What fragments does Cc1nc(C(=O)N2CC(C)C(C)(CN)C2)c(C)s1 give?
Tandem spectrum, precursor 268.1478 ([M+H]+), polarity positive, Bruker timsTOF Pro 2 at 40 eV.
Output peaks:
70.065 7 C4H8N+
70.995 4
83.085 3 C6H11+
98.991 13
112.023 3 C5H6NS+
112.113 14 C7H14N+
140.017 100 C6H6NOS+
142.013 6
142.032 9 C6H8NOS+
153.049 5 C7H9N2S+
169.043 3 C7H9N2OS+
268.147 2 C13H22N3OS+
CCS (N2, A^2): 164.9
